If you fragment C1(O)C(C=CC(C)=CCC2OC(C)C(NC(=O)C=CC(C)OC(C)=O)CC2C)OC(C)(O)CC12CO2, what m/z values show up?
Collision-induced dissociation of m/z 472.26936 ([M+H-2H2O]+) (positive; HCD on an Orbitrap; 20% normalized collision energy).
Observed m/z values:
mzs = [472.27005, 412.24817, 394.23782, 297.18509, 279.17389, 268.15411, 208.13283, 162.09080, 154.08572, 128.10648, 110.09608, 98.05957]
intensities = [14, 100, 22, 20, 13, 19, 13, 12, 44, 27, 21, 42]
annotation = ["C27H38NO6+", "C25H34NO4+", "C25H32NO3+", "C20H25O2+", "", "C14H22NO4+", "C12H18NO2+", "C10H12NO+", "C8H12NO2+", "C7H14NO+", "C7H12N+", "C5H8NO+"]
